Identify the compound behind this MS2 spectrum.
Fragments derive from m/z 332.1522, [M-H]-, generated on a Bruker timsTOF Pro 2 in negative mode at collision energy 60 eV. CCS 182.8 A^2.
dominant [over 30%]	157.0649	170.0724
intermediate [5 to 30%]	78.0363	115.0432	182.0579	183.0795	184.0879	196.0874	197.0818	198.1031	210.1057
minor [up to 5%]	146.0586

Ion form [M-H]-; neutral M computed as 332.1522 + 1.0073 = 333.1595.
Mass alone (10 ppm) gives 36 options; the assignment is C19H19N5O, error +1.5 ppm, RDBE 13.
Major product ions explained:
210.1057 C13H12N3-, loss of C6H6N2O
198.1031 C12H12N3-, loss of C7H6N2O
197.0818 C11H9N4-, loss of C8H9NO
196.0874 C12H10N3-, loss of C7H8N2O
184.0879 C11H10N3-, loss of C8H8N2O
170.0724 C10H8N3-, loss of C9H10N2O
78.0363 C5H4N-, loss of C14H14N4O
Identity: 4-[3-(3-phenyl-1H-1,2,4-triazol-5-yl)piperidine-1-carbonyl]pyridine, C19H19N5O, structure O=C(c1ccncc1)N1CCCC(c2nc(-c3ccccc3)n[nH]2)C1.
